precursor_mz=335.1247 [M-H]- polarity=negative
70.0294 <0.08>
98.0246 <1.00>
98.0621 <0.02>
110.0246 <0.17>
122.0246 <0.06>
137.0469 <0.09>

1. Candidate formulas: C16H20N2O6 (-0.5 ppm), C17H24N2OS2 (-3.1 ppm), C15H25ClO6 (-5.9 ppm), C20H20N2OS (+7.0 ppm); 64 CHNOPSFCl formulas within 10 ppm
2. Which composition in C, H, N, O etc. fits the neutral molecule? C16H20N2O6
3. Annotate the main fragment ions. 122.0246 C6H4NO2-; 110.0246 C5H4NO2-; 98.0246 C4H4NO2-; 70.0294 C3H4NO-
4. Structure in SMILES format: O=C(NCCC(=O)O)C1CC(=O)N(c2cc(OC)cc(OC)c2)C1
5. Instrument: Bruker timsTOF Pro 2
6. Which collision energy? 60 eV
7. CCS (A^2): 188.6
